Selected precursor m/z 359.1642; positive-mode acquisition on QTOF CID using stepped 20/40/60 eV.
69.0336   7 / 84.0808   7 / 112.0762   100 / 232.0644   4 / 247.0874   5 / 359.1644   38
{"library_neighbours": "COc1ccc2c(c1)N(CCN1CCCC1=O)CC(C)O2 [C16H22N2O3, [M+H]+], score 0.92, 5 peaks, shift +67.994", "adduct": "[M+H]+", "candidate_formulas": "C14H20F2N6O3 (+1.2 ppm), C19H23ClN4O (+2.5 ppm), C15H31ClO5S (-3.2 ppm), C15H29F2O3PS (+7.3 ppm), C14H25F3N2O3S (+8.7 ppm); 73 CHNOPSFCl formulas within 10 ppm", "formula": "C19H23ClN4O", "fragments": "232.0644 C12H11ClN3+; 112.0762 C6H10NO+; 84.0808 C5H10N+; 69.0336 C4H5O+", "smiles": "Cc1cc(CN(C)CCN2CCCC2=O)nc(-c2ccc(Cl)cc2)n1"}
